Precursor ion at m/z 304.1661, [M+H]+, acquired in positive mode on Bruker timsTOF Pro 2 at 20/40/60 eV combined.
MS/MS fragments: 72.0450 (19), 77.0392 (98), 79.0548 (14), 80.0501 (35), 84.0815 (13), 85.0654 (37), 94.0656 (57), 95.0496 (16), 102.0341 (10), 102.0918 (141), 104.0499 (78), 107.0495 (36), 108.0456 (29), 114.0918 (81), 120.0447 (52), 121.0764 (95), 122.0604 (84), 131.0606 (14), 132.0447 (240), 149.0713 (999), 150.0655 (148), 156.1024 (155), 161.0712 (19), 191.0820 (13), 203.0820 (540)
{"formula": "C16H21N3O3", "groups": "amide, benzene ring", "smiles": "CC(C)(C)C(=O)NCCc1nc(COc2ccccc2)no1"}
